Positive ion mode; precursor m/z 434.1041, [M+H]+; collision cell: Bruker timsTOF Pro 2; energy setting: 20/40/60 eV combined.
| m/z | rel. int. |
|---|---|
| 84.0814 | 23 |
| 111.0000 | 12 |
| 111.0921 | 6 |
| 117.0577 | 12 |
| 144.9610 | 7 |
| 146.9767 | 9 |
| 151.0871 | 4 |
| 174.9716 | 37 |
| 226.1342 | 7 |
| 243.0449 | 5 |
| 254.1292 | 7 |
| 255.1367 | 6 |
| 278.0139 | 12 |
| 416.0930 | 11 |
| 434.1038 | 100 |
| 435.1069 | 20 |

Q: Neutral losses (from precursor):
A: H2O (water) to 416.0930
Q: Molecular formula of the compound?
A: C21H21Cl2N3O3
Q: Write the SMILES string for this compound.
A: c1cccc(-n2c(=O)c(NC(=O)COc3cc(Cl)ccc3Cl)c(C(C)C)n2C)c1
